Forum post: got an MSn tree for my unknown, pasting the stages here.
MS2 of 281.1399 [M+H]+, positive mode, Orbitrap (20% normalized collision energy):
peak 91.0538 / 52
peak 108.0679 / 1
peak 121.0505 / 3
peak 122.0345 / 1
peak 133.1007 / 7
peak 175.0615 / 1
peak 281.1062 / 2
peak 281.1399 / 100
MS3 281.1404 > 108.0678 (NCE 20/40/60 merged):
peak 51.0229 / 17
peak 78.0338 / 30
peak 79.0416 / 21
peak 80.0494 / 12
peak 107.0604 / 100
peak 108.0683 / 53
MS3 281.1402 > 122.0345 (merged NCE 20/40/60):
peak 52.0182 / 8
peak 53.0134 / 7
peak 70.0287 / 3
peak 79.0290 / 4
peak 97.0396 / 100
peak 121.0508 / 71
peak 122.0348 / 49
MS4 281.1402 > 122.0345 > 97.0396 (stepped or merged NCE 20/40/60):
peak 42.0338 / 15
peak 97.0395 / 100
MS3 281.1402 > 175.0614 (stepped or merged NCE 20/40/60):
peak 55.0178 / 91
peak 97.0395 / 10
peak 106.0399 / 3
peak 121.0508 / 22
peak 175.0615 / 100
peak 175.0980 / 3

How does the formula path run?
C16H17N4O+ -(C10H9N2O)-> C6H8N2+
C16H17N4O+ -(C8H10)-> C8H7N4O+
1. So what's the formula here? C16H16N4O
2. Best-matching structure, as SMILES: CCC(Cc1ccccc1)c1nc(-c2ncccn2)no1
